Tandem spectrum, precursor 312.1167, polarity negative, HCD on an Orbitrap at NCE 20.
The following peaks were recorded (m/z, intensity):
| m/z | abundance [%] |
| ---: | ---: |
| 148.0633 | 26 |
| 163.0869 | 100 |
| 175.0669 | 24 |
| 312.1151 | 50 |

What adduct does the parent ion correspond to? [M-H]-. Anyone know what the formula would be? C17H19N3OS. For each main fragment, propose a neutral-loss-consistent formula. 163.0869 C9H11N2O-, 148.0633 C8H8N2O-. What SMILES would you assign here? COc1ccc(C(C)=NNC(=S)Nc2cccc(C)c2)cc1.
